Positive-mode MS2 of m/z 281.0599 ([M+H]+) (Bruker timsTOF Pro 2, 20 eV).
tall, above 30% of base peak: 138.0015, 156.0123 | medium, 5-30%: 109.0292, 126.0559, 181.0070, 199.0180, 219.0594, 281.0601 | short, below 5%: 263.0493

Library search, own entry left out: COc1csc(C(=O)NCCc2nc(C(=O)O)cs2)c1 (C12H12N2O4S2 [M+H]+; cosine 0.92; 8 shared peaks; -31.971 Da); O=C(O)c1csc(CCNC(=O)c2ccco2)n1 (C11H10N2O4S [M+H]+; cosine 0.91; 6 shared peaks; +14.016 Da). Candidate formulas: C8H15ClF2O6 (+0.4 ppm), C12H12N2O4S (+3.0 ppm), C9H16ClF3O2S (+5.2 ppm), C10H9FN6OS (-5.8 ppm); 51 CHNOPSFCl formulas within 10 ppm. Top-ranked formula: C12H12N2O4S. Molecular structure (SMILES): Cc1ccc(C(=O)NCCc2nc(C(=O)O)cs2)o1.
